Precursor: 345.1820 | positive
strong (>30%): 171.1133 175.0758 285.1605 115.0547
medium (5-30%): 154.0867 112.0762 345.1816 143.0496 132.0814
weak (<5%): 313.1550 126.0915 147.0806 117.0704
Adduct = [M+H]+
Neutral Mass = 344.1736
Formula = C19H24N2O4
Fragments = 285.1605 C17H21N2O2+; 175.0758 C11H11O2+; 171.1133 C8H15N2O2+; 154.0867 C8H12NO2+; 115.0547 C9H7+
Smiles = COC(=O)C1(NC(=O)C2CCN(C(C)=O)CC2)CCc2ccccc21
Instrument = Bruker timsTOF Pro 2
Collision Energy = 20 eV
Ccs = 178.2
